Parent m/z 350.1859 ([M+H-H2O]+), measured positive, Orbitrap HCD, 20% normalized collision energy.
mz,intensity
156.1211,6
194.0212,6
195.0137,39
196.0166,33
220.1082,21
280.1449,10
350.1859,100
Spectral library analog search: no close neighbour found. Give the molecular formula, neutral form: C21H25N3O3. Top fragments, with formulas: 280.1449 C17H18N3O+; 220.1082 C11H14N3O2+. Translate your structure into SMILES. CC(C)C(=O)Nc1cc(C(=O)N2CCC(O)(c3ccccc3)CC2)ccn1.
